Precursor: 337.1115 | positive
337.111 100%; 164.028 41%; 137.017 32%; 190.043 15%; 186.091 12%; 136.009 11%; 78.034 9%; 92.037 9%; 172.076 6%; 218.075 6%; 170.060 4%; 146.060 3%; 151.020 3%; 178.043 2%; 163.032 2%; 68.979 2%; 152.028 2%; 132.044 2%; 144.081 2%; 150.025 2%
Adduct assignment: [M+H]+
Which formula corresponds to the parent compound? C18H16N4OS
Which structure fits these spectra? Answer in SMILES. c1ccc2oc(C3CCCN(c4nc5cnccc5s4)C3)nc2c1
Which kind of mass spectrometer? Orbitrap ID-X, MSn scans merged into one pseudo-MS2
Energy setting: NCE 20/40/60/75 merged
